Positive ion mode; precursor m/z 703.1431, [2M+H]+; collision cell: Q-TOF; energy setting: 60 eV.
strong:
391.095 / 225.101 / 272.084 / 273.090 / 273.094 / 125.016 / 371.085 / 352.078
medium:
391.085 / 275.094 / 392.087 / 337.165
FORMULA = C17H18ClNO3S
FRAGMENTS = 272.084 C16H15ClNO+, 125.016 C7H6Cl+
RDBE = 9
SMILES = C(=O)(c1ccc(CS(C)(=O)=O)cc1)N(C)Cc1cccc(Cl)c1
